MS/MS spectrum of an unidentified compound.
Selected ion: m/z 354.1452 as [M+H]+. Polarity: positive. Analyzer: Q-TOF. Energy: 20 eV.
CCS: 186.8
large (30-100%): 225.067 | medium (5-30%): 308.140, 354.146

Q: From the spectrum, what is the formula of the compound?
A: C19H19N3O4
Q: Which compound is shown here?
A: 1-[3-(pyridine-2-amido)benzoyl]piperidine-2-carboxylic acid
Q: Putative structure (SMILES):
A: O=C(Nc1cccc(C(=O)N2CCCCC2C(=O)O)c1)c1ccccn1
